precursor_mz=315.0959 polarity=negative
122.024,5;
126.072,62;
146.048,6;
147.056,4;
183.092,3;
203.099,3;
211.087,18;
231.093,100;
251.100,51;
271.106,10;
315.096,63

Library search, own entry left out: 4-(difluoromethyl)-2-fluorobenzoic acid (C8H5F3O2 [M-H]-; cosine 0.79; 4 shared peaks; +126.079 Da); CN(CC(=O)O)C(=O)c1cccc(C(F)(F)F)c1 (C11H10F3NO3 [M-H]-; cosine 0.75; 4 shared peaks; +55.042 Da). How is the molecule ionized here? [M-H]-. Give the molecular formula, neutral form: C14H15F3N2O3. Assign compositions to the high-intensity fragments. 251.100 C13H13F2N2O-; 231.093 C13H12FN2O-; 126.072 C7H9FN-. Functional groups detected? carboxylic acid; amide; pyridine; pyrrolidine; trifluoromethyl. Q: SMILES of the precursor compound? CC1(C)C(C(F)(F)F)CCN1C(=O)c1ccnc(C(=O)O)c1. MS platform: Orbitrap ID-X. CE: NCE 30%.
